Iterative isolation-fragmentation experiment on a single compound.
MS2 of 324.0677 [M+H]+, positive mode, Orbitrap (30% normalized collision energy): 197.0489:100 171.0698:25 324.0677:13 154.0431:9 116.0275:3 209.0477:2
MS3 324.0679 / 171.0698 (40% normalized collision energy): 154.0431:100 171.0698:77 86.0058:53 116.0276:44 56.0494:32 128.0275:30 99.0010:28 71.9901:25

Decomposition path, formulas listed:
C13H15ClN5OS+, minus C7H4ClNO gives C6H11N4S+
Formula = C13H14ClN5OS
Smiles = Cc1nnc(N2CC(NC(=O)Nc3cccc(Cl)c3)C2)s1
